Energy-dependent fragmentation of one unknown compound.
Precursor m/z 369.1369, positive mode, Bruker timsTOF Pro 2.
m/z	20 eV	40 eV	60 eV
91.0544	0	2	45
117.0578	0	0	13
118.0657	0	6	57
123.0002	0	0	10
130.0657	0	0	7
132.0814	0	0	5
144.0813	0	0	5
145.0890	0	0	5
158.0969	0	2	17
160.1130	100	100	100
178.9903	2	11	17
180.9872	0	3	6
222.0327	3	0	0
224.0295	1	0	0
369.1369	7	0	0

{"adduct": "[M+H]+", "fragments": "178.9903 C9H4ClO2+, 160.1130 C11H14N+, 158.0969 C11H12N+, 123.0002 C7H4Cl+, 118.0657 C8H8N+, 117.0578 C8H7N+, 91.0544 C7H7+", "formula": "C21H21ClN2O2", "smiles": "CN(Cc1ccccc1N1CCCC1)C(=O)c1cc2cc(Cl)ccc2o1"}
